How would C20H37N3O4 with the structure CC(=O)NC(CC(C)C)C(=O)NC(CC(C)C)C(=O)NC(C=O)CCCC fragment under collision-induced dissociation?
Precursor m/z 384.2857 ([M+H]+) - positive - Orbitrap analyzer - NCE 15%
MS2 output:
strong (>30%): 86.096 [C5H12N+] 229.191 [C12H25N2O2+] 269.186 [C14H25N2O3+]
weak (<5%): 116.107 [C6H14NO+] 128.107 [C7H14NO+] 156.102 [C8H14NO2+] 227.212 [C13H27N2O+] 283.202 [C15H27N2O3+]
